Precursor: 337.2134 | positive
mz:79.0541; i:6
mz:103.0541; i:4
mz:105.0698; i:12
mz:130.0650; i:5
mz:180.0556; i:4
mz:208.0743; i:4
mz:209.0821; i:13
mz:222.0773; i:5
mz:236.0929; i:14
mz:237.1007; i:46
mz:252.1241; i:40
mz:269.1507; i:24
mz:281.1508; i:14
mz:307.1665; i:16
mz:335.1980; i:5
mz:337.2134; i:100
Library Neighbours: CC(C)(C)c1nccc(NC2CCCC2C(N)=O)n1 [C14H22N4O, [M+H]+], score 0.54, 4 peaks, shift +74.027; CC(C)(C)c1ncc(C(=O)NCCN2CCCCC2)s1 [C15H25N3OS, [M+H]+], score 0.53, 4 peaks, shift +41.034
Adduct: [M+H]+
Formula: C19H24N6
Fragments: 307.1665 C17H19N6+, 281.1508 C15H17N6+, 269.1507 C14H17N6+, 252.1241 C14H14N5+, 237.1007 C13H11N5+
Neutral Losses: C5H11N (piperidine) to 252.1241
Smiles: Cc1ccc(Nc2nc(N3CCCCC3)nc3c2cnn3C)c(C)c1
Name: N-(2,4-dimethylphenyl)-1-methyl-6-(piperidin-1-yl)-1H-pyrazolo[3,4-d]pyrimidin-4-amine
Instrument: Orbitrap ID-X, MSn scans merged into one pseudo-MS2
Collision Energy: merged NCE 20/40/60
